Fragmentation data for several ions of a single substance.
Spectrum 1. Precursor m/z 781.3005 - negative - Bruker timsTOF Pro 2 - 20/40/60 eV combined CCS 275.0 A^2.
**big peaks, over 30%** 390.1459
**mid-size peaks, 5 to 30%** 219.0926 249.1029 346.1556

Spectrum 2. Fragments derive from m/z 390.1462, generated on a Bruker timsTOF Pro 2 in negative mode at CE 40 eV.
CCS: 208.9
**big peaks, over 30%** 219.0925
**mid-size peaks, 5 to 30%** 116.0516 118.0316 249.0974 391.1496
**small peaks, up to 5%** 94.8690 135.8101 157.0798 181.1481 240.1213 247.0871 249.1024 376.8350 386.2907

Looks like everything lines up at 391.1539 from 781.3005 as [2M-H]-; 391.1535 from 390.1462 as [M-H]- neutral.
Give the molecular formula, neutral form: C22H21N3O4
Fragment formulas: from the [M-H]- precursor, 219.0925 C15H11N2-
Annotation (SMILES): COc1cccc(-c2nn(-c3ccccc3)cc2C(=O)N2CCC(C(=O)O)C2)c1
